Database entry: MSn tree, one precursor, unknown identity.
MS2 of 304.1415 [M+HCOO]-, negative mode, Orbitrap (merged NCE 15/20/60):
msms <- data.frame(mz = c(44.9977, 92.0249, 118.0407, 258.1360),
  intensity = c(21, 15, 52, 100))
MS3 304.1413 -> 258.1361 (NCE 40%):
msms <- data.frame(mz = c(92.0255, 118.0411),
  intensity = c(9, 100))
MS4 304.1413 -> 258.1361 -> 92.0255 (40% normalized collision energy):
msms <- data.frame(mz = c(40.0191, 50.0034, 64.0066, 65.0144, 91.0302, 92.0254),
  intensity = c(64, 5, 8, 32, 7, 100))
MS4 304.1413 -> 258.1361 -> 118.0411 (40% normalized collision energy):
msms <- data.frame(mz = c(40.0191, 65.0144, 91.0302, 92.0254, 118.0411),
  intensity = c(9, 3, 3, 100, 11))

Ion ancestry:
C14H18N5O3- -(CH2O2)-> C13H16N5O- -(C7H12N2O)-> C6H4N3-
Suggest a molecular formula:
C13H17N5O
Give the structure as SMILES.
CC1NCCCC1NC(=O)c1cnc2nccn2c1
